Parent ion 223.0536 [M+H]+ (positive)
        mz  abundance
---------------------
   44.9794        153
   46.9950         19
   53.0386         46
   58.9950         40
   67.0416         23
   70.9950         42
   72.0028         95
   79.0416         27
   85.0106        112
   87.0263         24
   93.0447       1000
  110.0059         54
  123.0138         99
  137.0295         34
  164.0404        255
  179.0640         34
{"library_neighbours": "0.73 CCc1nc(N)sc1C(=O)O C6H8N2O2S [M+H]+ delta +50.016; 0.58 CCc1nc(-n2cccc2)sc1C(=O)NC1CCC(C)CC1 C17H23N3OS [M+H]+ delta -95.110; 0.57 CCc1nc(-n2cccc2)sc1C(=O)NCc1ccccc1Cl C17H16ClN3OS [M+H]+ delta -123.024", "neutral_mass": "222.0463", "formula": "C10H10N2O2S", "fragments": "179.0640 C9H11N2S+; 164.0404 C8H8N2S+; 123.0138 C6H5NS+; 110.0059 C5H4NS+", "neutral_losses": "CO2 (carbon dioxide) to 179.0640", "smiles": "CCc1nc(-n2cccc2)sc1C(=O)O", "instrument": "Orbitrap ID-X", "collision_energy": "60% (normalized)"}
